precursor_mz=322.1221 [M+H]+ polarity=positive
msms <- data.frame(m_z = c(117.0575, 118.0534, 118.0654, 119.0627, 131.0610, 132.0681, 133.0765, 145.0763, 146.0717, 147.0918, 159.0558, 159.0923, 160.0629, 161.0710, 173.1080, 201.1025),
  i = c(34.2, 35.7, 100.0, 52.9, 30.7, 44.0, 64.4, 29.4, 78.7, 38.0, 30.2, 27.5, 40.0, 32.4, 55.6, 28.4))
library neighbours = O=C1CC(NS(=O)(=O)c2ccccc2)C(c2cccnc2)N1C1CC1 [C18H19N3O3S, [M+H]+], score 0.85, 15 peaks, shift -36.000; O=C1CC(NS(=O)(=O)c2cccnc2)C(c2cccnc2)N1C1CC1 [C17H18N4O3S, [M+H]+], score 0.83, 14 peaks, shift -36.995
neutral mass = 321.1147
formula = C15H19N3O3S
precursor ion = C15H20N3O3S+
smiles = O=C1CC(NS(=O)(=O)C2CC2)C(c2cccnc2)N1C1CC1
instrument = Bruker timsTOF Pro 2
collision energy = 40 eV
ccs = 176.2
